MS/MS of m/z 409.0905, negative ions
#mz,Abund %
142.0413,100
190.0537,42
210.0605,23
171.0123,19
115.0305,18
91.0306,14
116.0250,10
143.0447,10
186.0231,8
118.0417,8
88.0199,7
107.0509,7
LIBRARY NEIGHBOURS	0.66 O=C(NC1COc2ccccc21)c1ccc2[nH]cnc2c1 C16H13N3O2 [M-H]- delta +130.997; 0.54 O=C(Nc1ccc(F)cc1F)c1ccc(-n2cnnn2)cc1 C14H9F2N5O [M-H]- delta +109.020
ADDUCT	[M-H]-
NEUTRAL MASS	410.0973
FORMULA	C16H16F2N6O3S
SMILES	COc1ccc(S(=O)(=O)N2CC(Nc3ccc4nnc(C(F)F)n4n3)C2)cc1
INSTRUMENT	Bruker timsTOF Pro 2
COLLISION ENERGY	40 eV
CCS	188.2
